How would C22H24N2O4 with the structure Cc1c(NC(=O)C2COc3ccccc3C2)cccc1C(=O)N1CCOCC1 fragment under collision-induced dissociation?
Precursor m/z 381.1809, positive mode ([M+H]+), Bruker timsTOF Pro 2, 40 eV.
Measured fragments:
70.029;0.026 [C3H4NO+] 79.055;0.023 [C6H7+] 105.070;0.164 [C8H9+] 106.067;0.108 [C7H8N+] 107.049;0.071 [C7H7O+] 114.056;0.112 [C5H8NO2+] 118.065;0.025 [C8H8N+] 133.065;0.536 [C9H9O+] 134.061;0.594 [C8H8NO+] 146.061;0.108 [C9H8NO+] 160.040;0.047 [C9H6NO2+] 160.076;0.225 [C10H10NO+] 161.061;0.033 [C10H9O2+] 162.055;0.053 [C9H8NO2+] 188.071;0.301 [C11H10NO2+] 221.129;0.131 [C12H17N2O2+] 247.107;0.024 [C13H15N2O3+] 266.118;0.110 [C17H16NO2+] 294.113;1.000 [C18H16NO3+]
CCS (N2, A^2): 194.7
